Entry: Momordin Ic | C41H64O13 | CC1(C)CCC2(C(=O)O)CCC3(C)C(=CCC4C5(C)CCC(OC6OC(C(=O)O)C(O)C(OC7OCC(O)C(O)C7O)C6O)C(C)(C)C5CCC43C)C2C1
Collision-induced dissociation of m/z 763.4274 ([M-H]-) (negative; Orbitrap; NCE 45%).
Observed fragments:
59.0134 60 <C2H3O2->; 71.0133 61 <C3H3O2->; 75.0081 40 <C2H3O3->; 83.0133 33 <C4H3O2->; 85.0291 90 <C4H5O2->; 89.0239 77 <C3H5O3->
95.0133 55 <C5H3O2->; 99.0081 48 <C4H3O3->; 111.0083 65 <C5H3O3->; 113.0239 100 <C5H5O3->; 139.0029 48 <C6H3O4->; 453.3386 30
455.3515 71 <C30H47O3->; 483.3446 39 <C31H47O4->; 551.3741 69 <C35H51O5->; 569.3846 57 <C35H53O6->
